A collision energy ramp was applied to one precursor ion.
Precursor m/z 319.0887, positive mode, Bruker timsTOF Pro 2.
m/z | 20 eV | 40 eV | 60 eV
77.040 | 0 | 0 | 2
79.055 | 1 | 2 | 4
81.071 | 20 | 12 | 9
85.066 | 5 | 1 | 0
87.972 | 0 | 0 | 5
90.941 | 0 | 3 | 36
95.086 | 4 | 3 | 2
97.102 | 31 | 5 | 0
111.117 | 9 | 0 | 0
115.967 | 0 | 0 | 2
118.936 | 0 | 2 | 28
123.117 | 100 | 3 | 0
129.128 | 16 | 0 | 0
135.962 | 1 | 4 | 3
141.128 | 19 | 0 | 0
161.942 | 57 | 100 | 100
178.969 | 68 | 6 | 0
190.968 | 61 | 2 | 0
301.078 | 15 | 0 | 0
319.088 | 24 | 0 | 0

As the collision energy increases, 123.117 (C9H15+) gives way to 161.942 (C4HClNO2S+) as the dominant ion.
Which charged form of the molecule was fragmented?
[M+H]+
Which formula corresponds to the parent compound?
C13H19ClN2O3S
In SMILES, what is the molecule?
CC(C)(C)C1OCCC1CNC(=O)c1snc(O)c1Cl
